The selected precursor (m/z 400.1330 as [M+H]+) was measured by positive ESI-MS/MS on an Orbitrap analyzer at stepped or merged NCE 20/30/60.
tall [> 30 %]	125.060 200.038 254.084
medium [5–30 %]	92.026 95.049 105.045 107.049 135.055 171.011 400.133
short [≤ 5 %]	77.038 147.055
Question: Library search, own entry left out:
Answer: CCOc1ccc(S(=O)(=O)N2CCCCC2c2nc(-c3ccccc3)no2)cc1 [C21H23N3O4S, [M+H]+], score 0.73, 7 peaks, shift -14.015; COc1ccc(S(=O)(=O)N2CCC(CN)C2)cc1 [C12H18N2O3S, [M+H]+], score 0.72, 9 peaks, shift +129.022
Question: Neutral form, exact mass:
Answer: 399.1253
Question: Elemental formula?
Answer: C20H21N3O4S
Question: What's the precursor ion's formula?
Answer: C20H22N3O4S+
Question: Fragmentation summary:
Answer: 254.084 C12H16NO3S+; 200.038 C8H10NO3S+; 171.011 C7H7O3S+; 107.049 C7H7O+; 95.049 C6H7O+
Question: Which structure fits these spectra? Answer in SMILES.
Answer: COc1cccc(S(=O)(=O)N2CCCC(n3cnc4ccccc4c3=O)C2)c1
